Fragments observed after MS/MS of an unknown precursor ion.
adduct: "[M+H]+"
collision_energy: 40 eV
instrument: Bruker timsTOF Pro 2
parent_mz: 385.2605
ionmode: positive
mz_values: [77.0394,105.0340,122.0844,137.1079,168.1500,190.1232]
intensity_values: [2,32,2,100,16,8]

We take [M+H]+, so the intact neutral weighs 385.2605 - 1.0073 = 384.2532 Da.
Mass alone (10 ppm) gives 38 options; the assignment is C22H32N4O2, error +1.8 ppm, RDBE 9.
Explained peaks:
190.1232 C12H16NO+, loss of C10H17N3O
168.1500 C9H18N3+, loss of C13H15NO2
137.1079 C8H13N2+, loss of C14H20N2O2
105.0340 C7H5O+, loss of C15H28N4O; benzoyl
Structure: CCC(C)C(NC(=O)c1ccccc1)C(=O)N(C)Cc1cc(C(C)(C)C)[nH]n1 (C22H32N4O2).
